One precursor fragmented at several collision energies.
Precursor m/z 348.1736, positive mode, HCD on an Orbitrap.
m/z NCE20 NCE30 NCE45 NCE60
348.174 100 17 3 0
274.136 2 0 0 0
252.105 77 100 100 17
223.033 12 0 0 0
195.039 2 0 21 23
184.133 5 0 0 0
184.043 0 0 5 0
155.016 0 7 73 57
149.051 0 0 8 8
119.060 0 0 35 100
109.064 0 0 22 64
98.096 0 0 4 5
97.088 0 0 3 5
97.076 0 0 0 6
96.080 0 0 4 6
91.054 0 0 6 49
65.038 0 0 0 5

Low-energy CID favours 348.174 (C18H26N3O2S+), whereas high-energy CID favours 119.060 (C7H7N2+).
adduct	[M+H]+
formula	C18H25N3O2S
smiles	CCc1nccn1CC1CCN(S(=O)(=O)c2ccc(C)cc2)CC1
